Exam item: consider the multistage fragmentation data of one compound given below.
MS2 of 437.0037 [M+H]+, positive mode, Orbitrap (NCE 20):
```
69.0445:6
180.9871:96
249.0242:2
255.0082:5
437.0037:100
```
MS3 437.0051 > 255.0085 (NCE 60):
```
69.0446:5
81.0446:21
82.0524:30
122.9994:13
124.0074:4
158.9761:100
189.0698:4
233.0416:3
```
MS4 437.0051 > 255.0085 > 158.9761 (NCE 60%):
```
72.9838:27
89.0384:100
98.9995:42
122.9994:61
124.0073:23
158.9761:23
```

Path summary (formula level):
C20H16Cl3N2OS+ -(C9H7ClS)-> C11H9Cl2N2O+ -(C4H4N2O)-> C7H5Cl2+
1. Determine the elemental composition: C20H15Cl3N2OS
2. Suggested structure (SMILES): Clc1ccc(C(Cn2ccnc2)OCc2csc3c(Cl)cccc23)c(Cl)c1
3. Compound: Sertaconazole
